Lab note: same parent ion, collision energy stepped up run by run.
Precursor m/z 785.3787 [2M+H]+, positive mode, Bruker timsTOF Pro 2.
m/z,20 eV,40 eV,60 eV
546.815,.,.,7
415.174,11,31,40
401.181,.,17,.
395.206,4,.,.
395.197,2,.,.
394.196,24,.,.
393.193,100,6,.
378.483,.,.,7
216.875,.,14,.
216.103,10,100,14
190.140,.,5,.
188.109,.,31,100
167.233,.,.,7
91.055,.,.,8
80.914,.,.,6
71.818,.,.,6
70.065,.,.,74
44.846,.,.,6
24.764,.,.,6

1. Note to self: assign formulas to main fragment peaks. 393.193 C22H25N4O3+; 216.103 C13H14NO2+; 70.065 C4H8N+
2. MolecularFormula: C22H24N4O3
3. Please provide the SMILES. O=C(Nc1cccc(N2CCNC2=O)c1)C1CCCN1C(=O)Cc1ccccc1
4. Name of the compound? N-[3-(2-oxoimidazolidin-1-yl)phenyl]-1-(2-phenylacetyl)pyrrolidine-2-carboxamide
